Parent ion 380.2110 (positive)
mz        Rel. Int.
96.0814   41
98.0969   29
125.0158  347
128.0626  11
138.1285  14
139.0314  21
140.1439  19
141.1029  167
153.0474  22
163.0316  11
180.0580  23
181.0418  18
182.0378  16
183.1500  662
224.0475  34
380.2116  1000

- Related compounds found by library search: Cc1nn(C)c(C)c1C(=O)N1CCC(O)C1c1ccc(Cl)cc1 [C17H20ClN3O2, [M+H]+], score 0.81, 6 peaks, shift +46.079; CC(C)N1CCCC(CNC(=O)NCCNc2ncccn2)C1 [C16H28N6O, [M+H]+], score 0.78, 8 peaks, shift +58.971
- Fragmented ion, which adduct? [M+H]+
- Mass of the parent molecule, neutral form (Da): 379.2027
- Formulas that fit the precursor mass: C20H30ClN3O2 (+2.8 ppm), C19H30N3O3P (+3.3 ppm), C16H28F3N5S (+5.2 ppm), C17H34ClN3O2S (-6.1 ppm), C14H29N5O7 (-7.8 ppm); 45 CHNOPSFCl formulas within 10 ppm
- Proposed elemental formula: C20H30ClN3O2
- What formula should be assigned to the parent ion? C20H31ClN3O2+
- List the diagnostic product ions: 125.0158 = chlorobenzyl
- Which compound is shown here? rac-(2R,3R)-2-(4-chlorophenyl)-3-hydroxy-N-{[1-(propan-2-yl)piperidin-3-yl]methyl}pyrrolidine-1-carboxamide
- Enter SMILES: CC(C)N1CCCC(CNC(=O)N2CCC(O)C2c2ccc(Cl)cc2)C1
- Instrument: Bruker timsTOF Pro 2
- Which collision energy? 20/40/60 eV combined
- Collision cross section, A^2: 189.3
